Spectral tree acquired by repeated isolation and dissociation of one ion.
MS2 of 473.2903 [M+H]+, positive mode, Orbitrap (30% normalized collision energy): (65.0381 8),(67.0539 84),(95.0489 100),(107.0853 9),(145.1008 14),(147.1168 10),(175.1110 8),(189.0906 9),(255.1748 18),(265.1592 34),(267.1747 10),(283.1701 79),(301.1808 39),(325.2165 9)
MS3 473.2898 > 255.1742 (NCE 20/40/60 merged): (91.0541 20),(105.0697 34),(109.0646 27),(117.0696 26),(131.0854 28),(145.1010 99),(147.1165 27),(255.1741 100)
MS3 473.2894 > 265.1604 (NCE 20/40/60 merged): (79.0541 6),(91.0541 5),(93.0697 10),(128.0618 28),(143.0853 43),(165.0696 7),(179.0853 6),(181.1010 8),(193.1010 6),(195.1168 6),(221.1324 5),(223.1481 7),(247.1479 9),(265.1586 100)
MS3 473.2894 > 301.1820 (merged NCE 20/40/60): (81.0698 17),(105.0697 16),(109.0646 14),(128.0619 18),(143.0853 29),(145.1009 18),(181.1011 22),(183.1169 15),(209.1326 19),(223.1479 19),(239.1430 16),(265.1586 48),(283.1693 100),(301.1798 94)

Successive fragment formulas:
C28H41O6+ -(C10H18O5)-> C18H23O+
C28H41O6+ -(C9H20O5)-> C19H21O+
C28H41O6+ -(C9H16O3)-> C19H25O3+
{"formula": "C28H40O6", "np_class": "Terpenoids > Steroids", "smiles": "CC1=C(CO)C(=O)OC(C(C)C2CCC3C4CC5OC56C(O)CCC(=O)C6(C)C4CCC23C)C1", "name": "Dihydrowithaferin A", "main_family": "Solanaceae"}
